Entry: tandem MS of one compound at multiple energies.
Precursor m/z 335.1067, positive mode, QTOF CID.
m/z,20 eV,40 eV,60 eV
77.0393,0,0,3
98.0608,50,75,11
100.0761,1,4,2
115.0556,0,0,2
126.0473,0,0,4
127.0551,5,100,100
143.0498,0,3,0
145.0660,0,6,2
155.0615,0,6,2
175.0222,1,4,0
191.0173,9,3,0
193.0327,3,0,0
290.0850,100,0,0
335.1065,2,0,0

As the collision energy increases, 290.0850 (C15H16NO3S+) gives way to 127.0551 (C10H7+) as the dominant ion.
1. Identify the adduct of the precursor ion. [M+H]+
2. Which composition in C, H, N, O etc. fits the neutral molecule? C16H18N2O4S
3. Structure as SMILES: CC1OCCN(S(=O)(=O)c2cccc3ccccc23)C1C(N)=O
